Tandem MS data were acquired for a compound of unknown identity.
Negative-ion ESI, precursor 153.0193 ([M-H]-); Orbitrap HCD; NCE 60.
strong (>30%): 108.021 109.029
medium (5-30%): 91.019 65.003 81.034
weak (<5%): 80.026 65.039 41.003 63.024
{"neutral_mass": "154.0266", "precursor_ion": "C7H5O4-", "neutral_losses": "CO2 (carbon dioxide) to 109.029", "formula": "C7H6O4", "rdbe": "5", "groups": "carboxylic acid; phenol; benzene ring", "smiles": "O=C(O)c1cccc(O)c1O", "name": "2,3-Dihydroxybenzoic acid"}
